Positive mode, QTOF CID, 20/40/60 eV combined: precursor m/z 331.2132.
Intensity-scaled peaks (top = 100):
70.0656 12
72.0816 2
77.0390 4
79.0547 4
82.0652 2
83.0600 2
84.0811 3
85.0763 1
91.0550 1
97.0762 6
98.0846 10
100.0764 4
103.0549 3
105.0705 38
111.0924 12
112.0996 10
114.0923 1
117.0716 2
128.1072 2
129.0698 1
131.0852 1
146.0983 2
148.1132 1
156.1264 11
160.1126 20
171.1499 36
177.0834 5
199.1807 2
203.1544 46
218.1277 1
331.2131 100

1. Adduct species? [M+H]+
2. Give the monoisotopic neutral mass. 330.2056
3. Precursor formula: C18H27N4O2+
4. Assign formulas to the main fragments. 203.1544 C13H19N2+, 171.1499 C9H19N2O+, 160.1126 C11H14N+, 156.1264 C8H16N2O+, 112.0996 C6H12N2+, 111.0924 C6H11N2+, 105.0705 C8H9+, 70.0656 C4H8N+
5. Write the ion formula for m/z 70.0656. C4H8N+
6. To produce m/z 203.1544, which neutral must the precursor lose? C5H8N2O2
7. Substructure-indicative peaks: 77.0390 = phenyl
8. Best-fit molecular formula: C18H26N4O2
9. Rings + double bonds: 8
10. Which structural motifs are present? amide, lactam, tertiary amine, benzene ring, piperazine
11. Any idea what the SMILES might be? C1CN(CCc2ccccc2)CCN1CC(=O)N1CCNC(=O)C1
